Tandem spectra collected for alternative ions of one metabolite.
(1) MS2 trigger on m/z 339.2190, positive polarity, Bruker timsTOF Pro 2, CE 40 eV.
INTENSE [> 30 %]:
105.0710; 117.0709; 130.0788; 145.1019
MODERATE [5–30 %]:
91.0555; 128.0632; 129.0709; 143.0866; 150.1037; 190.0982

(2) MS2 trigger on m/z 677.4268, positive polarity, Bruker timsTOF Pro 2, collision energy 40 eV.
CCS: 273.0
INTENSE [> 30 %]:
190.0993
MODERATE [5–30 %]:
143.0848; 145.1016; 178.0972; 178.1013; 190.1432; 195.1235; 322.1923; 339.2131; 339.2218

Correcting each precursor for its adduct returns 338.2117 from 339.2190 as [M+H]+; 338.2098 from 677.4268 as [2M+H]+.
- Formula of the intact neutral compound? C20H26N4O
- List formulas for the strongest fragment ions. from the [2M+H]+ precursor, 322.1923 C20H24N3O+, 195.1235 C9H15N4O+, 190.0993 C10H12N3O+, 178.0972 C9H12N3O+, 143.0848 C11H11+
- Compound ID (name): (5R,6R)-6-(1-methyl-1H-pyrazol-5-yl)-5-{[3-(2-methylphenyl)cyclobutyl]amino}piperidin-2-one
- Molecular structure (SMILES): Cc1ccccc1C1CC(NC2CCC(=O)NC2c2ccnn2C)C1
